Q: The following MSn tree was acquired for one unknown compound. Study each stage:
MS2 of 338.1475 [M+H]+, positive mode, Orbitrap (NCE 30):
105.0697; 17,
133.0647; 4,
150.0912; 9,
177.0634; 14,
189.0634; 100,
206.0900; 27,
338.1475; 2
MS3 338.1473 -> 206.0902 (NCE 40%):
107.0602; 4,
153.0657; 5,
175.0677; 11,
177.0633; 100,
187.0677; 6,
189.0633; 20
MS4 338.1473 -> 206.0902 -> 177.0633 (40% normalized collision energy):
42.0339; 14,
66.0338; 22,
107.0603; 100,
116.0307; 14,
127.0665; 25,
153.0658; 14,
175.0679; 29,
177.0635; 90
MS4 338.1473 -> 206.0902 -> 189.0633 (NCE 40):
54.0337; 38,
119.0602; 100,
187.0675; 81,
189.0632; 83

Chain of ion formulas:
C17H19F3N3O+ -(C9H8O)-> C8H11F3N3+ -(CH3N)-> C7H8F3N2+
C17H19F3N3O+ -(C9H8O)-> C8H11F3N3+ -(H3N)-> C8H8F3N2+
- Formula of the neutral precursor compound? C17H18F3N3O
- Give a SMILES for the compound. Cc1cc(C(F)(F)F)nc(CCNC(=O)CCc2ccccc2)n1
